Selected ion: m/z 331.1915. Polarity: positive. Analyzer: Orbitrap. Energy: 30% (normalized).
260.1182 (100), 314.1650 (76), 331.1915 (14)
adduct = [M+H]+
candidate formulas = C13H23F5N4 (-0.2 ppm), C21H22N4 (-0.7 ppm), C20H26O4 (+3.4 ppm); 17 CHNOPSFCl formulas within 5 ppm
formula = C21H22N4
fragments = 314.1650 C21H20N3+, 260.1182 C17H14N3+
groups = primary amine, benzene ring, piperidine
smiles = NC1CCN(c2cnc(-c3ccccc3)c(-c3ccccc3)n2)CC1
name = 1-(5,6-DIPHENYLPYRAZIN-2-YL)PIPERIDIN-4-AMINE
